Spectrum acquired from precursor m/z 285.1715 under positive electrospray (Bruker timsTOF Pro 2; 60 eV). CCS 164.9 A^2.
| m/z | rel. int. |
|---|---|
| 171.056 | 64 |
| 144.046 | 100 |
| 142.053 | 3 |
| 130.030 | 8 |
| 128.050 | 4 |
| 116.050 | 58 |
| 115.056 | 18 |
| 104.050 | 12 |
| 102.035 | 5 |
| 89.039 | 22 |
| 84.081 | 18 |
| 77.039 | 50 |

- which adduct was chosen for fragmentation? [M+H]+
- Elemental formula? C16H20N4O
- Which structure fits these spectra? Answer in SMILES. CNCC1CCN(C(=O)c2c[nH]nc2-c2ccccc2)C1
